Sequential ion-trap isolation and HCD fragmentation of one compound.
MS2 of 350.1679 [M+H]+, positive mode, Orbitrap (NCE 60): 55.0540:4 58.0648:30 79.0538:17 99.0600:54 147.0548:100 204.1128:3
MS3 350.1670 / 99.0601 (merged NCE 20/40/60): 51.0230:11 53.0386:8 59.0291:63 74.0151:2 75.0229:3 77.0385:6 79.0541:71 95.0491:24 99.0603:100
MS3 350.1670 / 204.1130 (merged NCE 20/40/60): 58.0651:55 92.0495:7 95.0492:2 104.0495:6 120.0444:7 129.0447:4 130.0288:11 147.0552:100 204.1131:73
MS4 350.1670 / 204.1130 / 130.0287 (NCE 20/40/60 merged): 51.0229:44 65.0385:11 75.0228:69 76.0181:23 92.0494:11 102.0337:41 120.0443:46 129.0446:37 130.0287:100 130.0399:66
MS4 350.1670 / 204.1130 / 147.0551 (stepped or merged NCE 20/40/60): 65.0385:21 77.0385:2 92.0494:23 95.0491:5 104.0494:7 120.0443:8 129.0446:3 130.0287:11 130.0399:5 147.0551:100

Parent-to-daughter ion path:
C18H22F2N3O2+, minus C12H14FN3O2 gives C6H8F+
C18H22F2N3O2+, minus C7H8F2O gives C11H14N3O+, minus C3H10N2 gives C8H4NO+
C18H22F2N3O2+, minus C7H8F2O gives C11H14N3O+, minus C3H7N gives C8H7N2O+
Write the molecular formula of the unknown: C18H21F2N3O2
Structure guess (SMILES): CCN(Cc1nc2ccccc2c(=O)[nH]1)C(=O)C1CCC(F)(F)CC1
